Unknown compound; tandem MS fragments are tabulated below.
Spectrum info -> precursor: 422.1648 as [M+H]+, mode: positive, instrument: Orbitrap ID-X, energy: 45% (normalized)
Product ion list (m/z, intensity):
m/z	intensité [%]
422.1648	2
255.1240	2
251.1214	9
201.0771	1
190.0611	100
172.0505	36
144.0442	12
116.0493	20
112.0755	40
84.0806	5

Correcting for [M+H]+, the parent compound comes out at 422.1648 - 1.0073 = 421.1575 Da.
77 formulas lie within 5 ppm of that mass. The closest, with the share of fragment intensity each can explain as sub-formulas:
C13H25FN9O2PS +0.4 ppm, 100%
C22H23N5O2S +0.7 ppm, 100%
C21H25ClFN3O3 +1.6 ppm, 99%
C20H25FN3O4P +2.0 ppm, 99%
C19H24FN5O3S -2.1 ppm, 100%
Fragment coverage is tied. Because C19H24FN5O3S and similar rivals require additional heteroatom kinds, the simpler C22H23N5O2S is chosen (+0.7 ppm; RDBE 14).
Main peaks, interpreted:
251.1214 C13H19N2OS+, loss of C9H5N3O
172.0505 C9H6N3O+, loss of C13H18N2OS
144.0442 C9H6NO+, loss of C13H18N4OS
116.0493 C8H6N+, loss of C14H18N4O2S
112.0755 C6H10NO+, loss of C16H14N4OS
84.0806 C5H10N+, loss of C17H14N4O2S; tetrahydropyridinium (piperidine type)
Likely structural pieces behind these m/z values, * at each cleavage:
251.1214 *N1CCC(C(=O)Nc2cccc(SC)c2)CC1
172.0505 *C(=O)c1cc(-c2ccncc2)n[nH]1
84.0806 *C1CCN(*)CC1
Identified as N-[3-(METHYLSULFANYL)PHENYL]-1-[5-(PYRIDIN-4-YL)-1H-PYRAZOLE-3-CARBONYL]PIPERIDINE-4-CARBOXAMIDE (C22H23N5O2S); SMILES: c1(SC)cccc(NC(=O)C2CCN(C(=O)c3cc(-c4ccncc4)n[nH]3)CC2)c1
